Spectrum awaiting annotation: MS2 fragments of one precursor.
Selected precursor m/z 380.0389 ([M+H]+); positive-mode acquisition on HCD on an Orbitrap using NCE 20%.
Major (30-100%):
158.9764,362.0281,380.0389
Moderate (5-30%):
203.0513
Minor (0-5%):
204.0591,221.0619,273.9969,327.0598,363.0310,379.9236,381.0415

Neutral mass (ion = [M+H]+): 380.0389 - 1.0073 = 379.0316 Da.
Taking C17H15Cl2N3OS from the 80 candidates at 5 ppm (+0.9 ppm error, RDBE 11).
Subformula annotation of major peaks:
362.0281 C17H14Cl2N3S+, loss of water (H2O)
273.9969 C10H10Cl2N3S+, loss of C7H6O
158.9764 C7H5Cl2+, loss of C10H11N3OS
Bond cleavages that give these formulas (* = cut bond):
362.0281 *C(c1ccccc1)c1nnc(SCc2c(Cl)cccc2Cl)n1C
273.9969 *c1nnc(SCc2c(Cl)cccc2Cl)n1C
158.9764 *Cc1c(Cl)cccc1Cl
These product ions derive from c1(C(O)c2ccccc2)nnc(SCc2c(Cl)cccc2Cl)n1C, molecular formula C17H15Cl2N3OS.
A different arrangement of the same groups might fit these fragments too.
